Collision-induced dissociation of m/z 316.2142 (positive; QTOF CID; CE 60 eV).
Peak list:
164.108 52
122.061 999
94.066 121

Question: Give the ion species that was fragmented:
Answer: [M+H]+
Question: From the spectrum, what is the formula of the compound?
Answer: C17H25N5O
Question: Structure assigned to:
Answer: N-[2-(4-cyclopropyl-4H-1,2,4-triazol-3-yl)ethyl]-2,5-dimethyl-1-(propan-2-yl)-1H-pyrrole-3-carboxamide
Question: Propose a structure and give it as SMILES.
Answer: Cc1cc(C(=O)NCCc2nncn2C2CC2)c(C)n1C(C)C
